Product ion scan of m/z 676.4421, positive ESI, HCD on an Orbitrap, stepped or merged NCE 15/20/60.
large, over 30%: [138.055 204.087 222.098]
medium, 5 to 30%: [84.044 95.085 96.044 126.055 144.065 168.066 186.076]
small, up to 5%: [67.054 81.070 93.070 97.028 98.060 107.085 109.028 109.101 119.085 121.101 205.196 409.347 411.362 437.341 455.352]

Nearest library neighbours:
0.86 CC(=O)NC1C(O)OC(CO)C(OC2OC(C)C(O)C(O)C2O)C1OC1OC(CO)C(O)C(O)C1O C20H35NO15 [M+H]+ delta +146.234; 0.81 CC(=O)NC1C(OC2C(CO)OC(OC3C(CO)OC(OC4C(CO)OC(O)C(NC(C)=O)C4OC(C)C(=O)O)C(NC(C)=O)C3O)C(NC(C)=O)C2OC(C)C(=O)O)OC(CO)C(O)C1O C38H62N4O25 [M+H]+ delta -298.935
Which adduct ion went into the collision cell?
[M+H]+
Empirical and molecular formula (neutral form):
C38H61NO9
Assign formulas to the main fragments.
222.098 C8H16NO6+; 204.087 C8H14NO5+; 138.055 C7H8NO2+
Can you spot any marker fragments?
204.087 = HexNAc oxonium
To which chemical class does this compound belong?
Terpene glycosides
Classification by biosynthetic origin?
Terpenoids; Triterpenoids; Oleanane triterpenoids
Inferred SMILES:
CC(=O)NC1C(OC2CCC3(C)C(CCC4(C)C3CC=C3C5CC(C)(C)CCC5(C(=O)O)C(O)CC34C)C2(C)C)OC(CO)C(O)C1O
Source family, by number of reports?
Fabaceae
